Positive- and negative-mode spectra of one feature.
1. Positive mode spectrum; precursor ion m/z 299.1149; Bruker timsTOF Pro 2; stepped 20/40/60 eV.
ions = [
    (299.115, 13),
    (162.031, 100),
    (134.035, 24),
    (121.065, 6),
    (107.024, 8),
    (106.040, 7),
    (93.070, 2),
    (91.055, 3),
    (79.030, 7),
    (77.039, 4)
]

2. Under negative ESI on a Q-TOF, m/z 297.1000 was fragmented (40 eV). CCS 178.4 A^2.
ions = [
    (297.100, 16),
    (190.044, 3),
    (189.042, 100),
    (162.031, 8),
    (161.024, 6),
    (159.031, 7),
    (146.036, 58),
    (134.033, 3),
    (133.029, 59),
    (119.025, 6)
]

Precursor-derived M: 298.1076 from 299.1149 as [M+H]+, 298.1073 from 297.1000 as [M-H]-.
1. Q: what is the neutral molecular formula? C15H14N4O3
2. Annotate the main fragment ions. from the [M-H]- precursor, 189.042 C8H5N4O2-; 162.031 C7H4N3O2-; 159.031 C7H3N4O-; 146.036 C7H4N3O-; 133.029 C8H5O2-
3. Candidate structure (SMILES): o1ccc(CC2CN(C(=O)c3cnc4[nH]c(=O)[nH]c4c3)C2)c1
